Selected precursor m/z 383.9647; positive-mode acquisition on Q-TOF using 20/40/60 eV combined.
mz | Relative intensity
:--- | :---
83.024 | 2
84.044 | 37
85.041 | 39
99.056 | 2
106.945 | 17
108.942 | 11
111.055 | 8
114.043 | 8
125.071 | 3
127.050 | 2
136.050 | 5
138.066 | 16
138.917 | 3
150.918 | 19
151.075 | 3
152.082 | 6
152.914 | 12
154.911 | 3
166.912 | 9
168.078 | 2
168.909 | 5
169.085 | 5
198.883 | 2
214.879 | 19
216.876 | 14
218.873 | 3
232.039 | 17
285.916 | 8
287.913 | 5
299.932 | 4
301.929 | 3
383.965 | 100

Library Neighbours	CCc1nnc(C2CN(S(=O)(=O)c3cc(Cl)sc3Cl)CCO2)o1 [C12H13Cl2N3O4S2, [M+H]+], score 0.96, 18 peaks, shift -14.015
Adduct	[M+H]+
Candidate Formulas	C10H3ClFN9OS2 (-0.1 ppm), C11H11Cl2N3O4S2 (+1.6 ppm), C15H5ClF2NO5P (+3.2 ppm), C9H4F3N5O5S2 (-8.3 ppm), C7H6ClF4N5O3S2 (+9.8 ppm); 131 CHNOPSFCl formulas within 10 ppm
Formula	C11H11Cl2N3O4S2
Precursor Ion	C11H12Cl2N3O4S2+
Fragments	150.918 C4HCl2S+; 85.041 C3H5N2O+; 84.044 C4H6NO+
Groups	sulfonamide; morpholine; thiophene; aryl chloride
Smiles	Cc1nnc(C2CN(S(=O)(=O)c3cc(Cl)sc3Cl)CCO2)o1
Name	4-[(2,5-dichlorothiophen-3-yl)sulfonyl]-2-(5-methyl-1,3,4-oxadiazol-2-yl)morpholine
